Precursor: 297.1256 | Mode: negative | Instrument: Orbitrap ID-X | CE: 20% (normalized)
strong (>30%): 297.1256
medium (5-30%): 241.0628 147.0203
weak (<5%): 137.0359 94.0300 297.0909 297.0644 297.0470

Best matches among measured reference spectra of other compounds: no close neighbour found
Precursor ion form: [M-H]-
What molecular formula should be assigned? C17H18N2O3
Formula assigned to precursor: C17H17N2O3-
Which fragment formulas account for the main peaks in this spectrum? 241.0628 C13H9N2O3-, 147.0203 C7H3N2O2-
Suggested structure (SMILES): CC1(C)CC(NC(=O)c2cc[nH]c(=O)c2)c2ccccc2O1
